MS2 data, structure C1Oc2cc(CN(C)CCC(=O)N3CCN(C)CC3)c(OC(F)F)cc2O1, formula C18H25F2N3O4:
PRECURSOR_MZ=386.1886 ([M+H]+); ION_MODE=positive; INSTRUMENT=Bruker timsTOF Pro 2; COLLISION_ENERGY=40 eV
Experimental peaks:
201.0363 100 C9H7F2O3+
153.0351 11 C8H6FO2+
151.0396 15
